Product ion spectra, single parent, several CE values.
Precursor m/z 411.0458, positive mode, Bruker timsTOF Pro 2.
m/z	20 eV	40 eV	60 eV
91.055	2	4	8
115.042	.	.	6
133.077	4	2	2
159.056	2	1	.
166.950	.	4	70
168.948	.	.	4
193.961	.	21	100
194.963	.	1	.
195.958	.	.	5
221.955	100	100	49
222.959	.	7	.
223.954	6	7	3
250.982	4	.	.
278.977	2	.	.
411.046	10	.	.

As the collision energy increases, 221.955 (C9H5BrNO+) gives way to 193.961 (C8H5BrN+) as the dominant ion.
Precursor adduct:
[M+H]+
Give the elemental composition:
C19H15BrN4O2
Can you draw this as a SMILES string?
o1nc(Cc2ccccc2)nc1CNC(=O)c1[nH]c2ccccc2c1Br
